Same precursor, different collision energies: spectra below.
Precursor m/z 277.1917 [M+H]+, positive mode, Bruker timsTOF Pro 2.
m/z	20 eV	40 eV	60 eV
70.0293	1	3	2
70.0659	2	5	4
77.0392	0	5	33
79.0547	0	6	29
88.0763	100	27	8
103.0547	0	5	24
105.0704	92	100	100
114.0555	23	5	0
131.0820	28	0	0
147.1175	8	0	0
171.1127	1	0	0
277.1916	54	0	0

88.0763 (C4H10NO+) is most intense at low collision energy but is overtaken by 105.0704 (C8H9+) at high collision energy.
FRAGMENTS: 131.0820 C5H11N2O2+; 114.0555 C5H8NO2+; 105.0704 C8H9+; 103.0547 C8H7+; 88.0763 C4H10NO+; 79.0547 C6H7+; 77.0392 C6H5+
FORMULA: C16H24N2O2
SMILES: C1COCCN1C(=O)NC(CC)Cc1ccc(C)cc1
NAME: N-[1-(4-methylphenyl)butan-2-yl]morpholine-4-carboxamide
